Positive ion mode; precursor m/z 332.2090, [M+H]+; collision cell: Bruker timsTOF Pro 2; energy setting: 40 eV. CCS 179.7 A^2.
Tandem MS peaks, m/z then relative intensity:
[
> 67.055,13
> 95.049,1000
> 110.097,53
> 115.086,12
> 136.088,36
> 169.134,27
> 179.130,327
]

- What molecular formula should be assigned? C17H25N5O2
- Best-matching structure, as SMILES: Cc1ccc(CN(C)C(=O)CN2CCCC(Cn3cncn3)C2)o1
- What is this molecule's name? N-methyl-N-[(5-methylfuran-2-yl)methyl]-2-{3-[(1H-1,2,4-triazol-1-yl)methyl]piperidin-1-yl}acetamide
